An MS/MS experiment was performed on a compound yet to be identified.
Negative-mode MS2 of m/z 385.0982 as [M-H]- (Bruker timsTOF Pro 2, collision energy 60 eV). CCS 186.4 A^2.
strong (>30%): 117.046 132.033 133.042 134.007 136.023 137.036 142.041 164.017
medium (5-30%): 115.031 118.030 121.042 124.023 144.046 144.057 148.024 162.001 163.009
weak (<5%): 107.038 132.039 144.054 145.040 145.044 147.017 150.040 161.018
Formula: C18H18N4O4S
Smiles: O=[N+]([O-])c1ccccc1NCCNC(=O)CN1C(=O)CSc2ccccc21
